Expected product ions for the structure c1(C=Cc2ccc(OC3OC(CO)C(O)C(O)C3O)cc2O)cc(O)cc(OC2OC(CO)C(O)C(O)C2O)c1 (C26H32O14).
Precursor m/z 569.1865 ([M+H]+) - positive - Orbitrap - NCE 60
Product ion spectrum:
• 245.0806 — 49 <C14H13O4+>;
• 227.0700 — 62 <C14H11O3+>;
• 209.0598 — 17 <C14H9O2+>;
• 203.0713 — 11;
• 199.0752 — 41 <C13H11O2+>;
• 181.0647 — 32 <C13H9O+>;
• 161.0596 — 75 <C10H9O2+>;
• 157.0642 — 21;
• 136.0516 — 12 <C8H8O2+>;
• 135.0437 — 100 <C8H7O2+>;
• 123.0438 — 10 <C7H7O2+>;
• 111.0437 — 11 <C6H7O2+>;
• 107.0488 — 89 <C7H7O+>;
• 85.0281 — 31 <C4H5O2+>;
• 69.0334 — 9 <C4H5O+>
